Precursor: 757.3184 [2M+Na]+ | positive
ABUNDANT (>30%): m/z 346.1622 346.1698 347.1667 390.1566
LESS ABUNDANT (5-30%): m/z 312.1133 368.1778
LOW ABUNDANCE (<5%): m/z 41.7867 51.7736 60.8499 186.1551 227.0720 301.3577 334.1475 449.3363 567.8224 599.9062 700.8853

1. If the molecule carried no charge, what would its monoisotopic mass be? 367.1644
2. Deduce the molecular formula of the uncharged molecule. C19H21N5O3
3. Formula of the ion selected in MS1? C38H42N10NaO6+
4. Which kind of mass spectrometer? Bruker timsTOF Pro 2
5. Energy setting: 40 eV
6. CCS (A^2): 220.6
